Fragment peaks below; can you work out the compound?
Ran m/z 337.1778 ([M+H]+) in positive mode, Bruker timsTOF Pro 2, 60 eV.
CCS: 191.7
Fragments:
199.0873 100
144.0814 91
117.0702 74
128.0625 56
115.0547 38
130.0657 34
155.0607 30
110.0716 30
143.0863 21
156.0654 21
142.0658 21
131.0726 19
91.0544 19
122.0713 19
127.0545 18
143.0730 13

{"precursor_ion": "C18H21N6O+", "formula": "C18H20N6O", "groups": "amide; benzene ring; pyrazole", "smiles": "Cc1ccc(-c2cc(C(=O)NCc3nncn3C3CC3)n[nH]2)c(C)c1"}
